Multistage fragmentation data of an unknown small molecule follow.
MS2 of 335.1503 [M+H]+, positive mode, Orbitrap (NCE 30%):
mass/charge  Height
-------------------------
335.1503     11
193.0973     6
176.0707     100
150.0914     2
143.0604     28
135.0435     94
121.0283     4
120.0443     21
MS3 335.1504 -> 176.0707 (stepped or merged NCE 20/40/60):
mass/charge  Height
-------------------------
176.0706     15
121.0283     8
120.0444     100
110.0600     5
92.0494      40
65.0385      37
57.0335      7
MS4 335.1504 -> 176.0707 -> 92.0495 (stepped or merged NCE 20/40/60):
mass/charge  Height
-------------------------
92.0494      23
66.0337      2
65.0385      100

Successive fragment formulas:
C19H19N4O2+ -(C9H9N3)-> C10H10NO2+ -(C4H4O2)-> C6H6N+
1. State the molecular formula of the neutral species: C19H18N4O2
2. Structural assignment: N(=Cc1c[nH]c2ccccc12)NC(=O)c1ccc(NC(=O)CC)cc1
